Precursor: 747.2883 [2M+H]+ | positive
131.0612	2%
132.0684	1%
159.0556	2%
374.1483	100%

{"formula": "C20H18F3N3O", "precursor_ion": "C40H37F6N6O2+", "groups": "amide, benzene ring, pyridine, trifluoromethyl", "smiles": "O=C(Cc1c[nH]c2ncccc12)N(Cc1ccccc1C(F)(F)F)C1CC1", "instrument": "Bruker timsTOF Pro 2", "collision_energy": "60 eV", "ccs": "260.9"}
